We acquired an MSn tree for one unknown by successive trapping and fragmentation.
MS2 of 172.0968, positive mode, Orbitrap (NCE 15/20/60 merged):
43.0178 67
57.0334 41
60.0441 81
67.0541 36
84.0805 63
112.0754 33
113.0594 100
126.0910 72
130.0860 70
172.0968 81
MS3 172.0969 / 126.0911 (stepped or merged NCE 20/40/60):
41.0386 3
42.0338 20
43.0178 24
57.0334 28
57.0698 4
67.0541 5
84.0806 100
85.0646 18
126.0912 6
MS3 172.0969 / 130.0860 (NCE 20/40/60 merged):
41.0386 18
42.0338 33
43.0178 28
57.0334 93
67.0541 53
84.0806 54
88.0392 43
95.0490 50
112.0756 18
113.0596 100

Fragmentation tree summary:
C8H14NO3+, minus CH2O2 gives C7H12NO+
C8H14NO3+, minus C2H2O gives C6H12NO2+
Adduct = [M+H]+
Formula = C8H13NO3
Class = Organic acids and derivatives / Carboxylic acids and derivatives
Smiles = CC(=O)NC(C)(C(=O)O)C1CC1
